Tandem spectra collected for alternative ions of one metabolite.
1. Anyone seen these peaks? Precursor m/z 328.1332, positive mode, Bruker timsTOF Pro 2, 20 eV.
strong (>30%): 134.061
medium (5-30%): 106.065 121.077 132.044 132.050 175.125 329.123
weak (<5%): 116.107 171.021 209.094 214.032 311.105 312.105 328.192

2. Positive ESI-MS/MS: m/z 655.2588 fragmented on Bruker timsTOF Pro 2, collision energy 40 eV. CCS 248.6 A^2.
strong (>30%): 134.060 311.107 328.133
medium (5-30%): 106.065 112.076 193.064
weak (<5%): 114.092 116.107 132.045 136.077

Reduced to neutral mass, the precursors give 327.1259 from 328.1332 as [M+H]+, 327.1258 from 655.2588 as [2M+H]+.
Q: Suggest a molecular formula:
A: C14H21N3O4S
Q: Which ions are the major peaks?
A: from the [2M+H]+ precursor, 193.064 C6H13N2O3S+; 136.077 C8H10NO+; 134.060 C8H8NO+; 112.076 C6H10NO+; 106.065 C7H8N+
Q: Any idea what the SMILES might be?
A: CC1CN(S(=O)(=O)NCc2ccc(C(N)=O)cc2)CC(C)O1
Q: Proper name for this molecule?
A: 4-({[(2,6-dimethylmorpholin-4-yl)sulfonyl]amino}methyl)benzamide
